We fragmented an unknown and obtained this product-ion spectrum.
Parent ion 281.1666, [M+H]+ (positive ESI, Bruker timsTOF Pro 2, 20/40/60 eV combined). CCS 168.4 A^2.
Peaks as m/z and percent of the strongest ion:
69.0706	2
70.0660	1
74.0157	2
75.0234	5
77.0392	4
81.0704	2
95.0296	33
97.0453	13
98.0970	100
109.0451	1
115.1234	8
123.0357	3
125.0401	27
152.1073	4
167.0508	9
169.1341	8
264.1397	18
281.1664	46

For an [M+H]+ ion, the uncharged species has mass 281.1666 - 1.0073 = 280.1593 Da.
My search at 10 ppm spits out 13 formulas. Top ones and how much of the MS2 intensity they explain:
C15H21FN2O2 +2.2 ppm, 97%
C10H22ClFN6 +5.3 ppm, 54%
C15H24N2OS -5.7 ppm, 54%
C18H20N2O +6.3 ppm, 62%
C8H18F2N8O +7.7 ppm, 53%
Anyone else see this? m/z 95.0296 fits C6H4F+ from C15H21FN2O2 but nothing from C18H20N2O.
Highest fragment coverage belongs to C15H21FN2O2, which deviates by +2.2 ppm and has RDBE 6.
Subformula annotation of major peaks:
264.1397 C15H19FNO2+, loss of ammonia (H3N)
125.0401 C7H6FO+, loss of C8H16N2O
98.0970 C6H12N+, loss of C9H10FNO2
97.0453 C6H6F+, loss of C9H16N2O2
95.0296 C6H4F+, loss of C9H18N2O2
The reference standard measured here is 1-(4-amino-2-methylpiperidin-1-yl)-3-(4-fluorophenoxy)propan-1-one, C15H21FN2O2, CC1CC(N)CCN1C(=O)CCOc1ccc(F)cc1.
